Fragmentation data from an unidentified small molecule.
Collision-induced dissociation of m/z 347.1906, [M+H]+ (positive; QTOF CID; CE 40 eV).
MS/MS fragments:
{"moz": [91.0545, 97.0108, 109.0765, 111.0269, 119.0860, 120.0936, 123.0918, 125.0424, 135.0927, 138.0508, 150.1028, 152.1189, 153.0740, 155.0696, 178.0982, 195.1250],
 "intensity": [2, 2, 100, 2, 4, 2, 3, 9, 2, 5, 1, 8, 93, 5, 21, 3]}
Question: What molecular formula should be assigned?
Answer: C18H26N4OS
Question: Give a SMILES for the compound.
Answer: CCc1sc(C(C)NC(=O)N2CCCc3c(cnn3C)C2)cc1C
